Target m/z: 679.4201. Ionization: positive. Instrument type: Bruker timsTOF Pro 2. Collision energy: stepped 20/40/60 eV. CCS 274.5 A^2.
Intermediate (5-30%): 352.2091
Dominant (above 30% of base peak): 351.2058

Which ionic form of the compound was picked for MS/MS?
[2M+Na]+
Identify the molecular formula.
C20H28N2O2
